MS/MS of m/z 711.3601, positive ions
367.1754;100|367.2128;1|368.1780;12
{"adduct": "[2M+Na]+", "formula": "C18H24N4O3", "precursor_ion": "C36H48N8NaO6+", "instrument": "Bruker timsTOF Pro 2", "collision_energy": "40 eV", "ccs": "265.1"}
